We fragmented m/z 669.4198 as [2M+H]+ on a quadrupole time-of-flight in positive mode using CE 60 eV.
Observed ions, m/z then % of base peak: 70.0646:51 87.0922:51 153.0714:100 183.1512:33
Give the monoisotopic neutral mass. 334.2057
Assigned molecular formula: C19H27FN2O2
Fragment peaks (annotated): 153.0714 C9H10FO+, 87.0922 C4H11N2+, 70.0646 C4H8N+
Telltale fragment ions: 70.0646 = pyrrolinium (proline/pyrrolidine immonium)
Suggested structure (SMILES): COc1cc(C(C)NC2CCN(C(=O)C3CCCC3)C2)ccc1F
